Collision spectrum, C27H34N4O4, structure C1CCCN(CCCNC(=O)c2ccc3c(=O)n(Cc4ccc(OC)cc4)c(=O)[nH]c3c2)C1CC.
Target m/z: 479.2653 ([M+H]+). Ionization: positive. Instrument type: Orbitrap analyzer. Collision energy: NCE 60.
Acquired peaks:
114.127; 0.06 = C7H16N+ | 121.064; 0.57 = C8H9O+ | 201.029; 0.04 = C10H5N2O3+ | 203.045; 0.08 = C10H7N2O3+ | 281.092; 0.11 = C16H13N2O3+ | 309.087; 1.00 = C17H13N2O4+ | 366.145; 0.07 = C20H20N3O4+
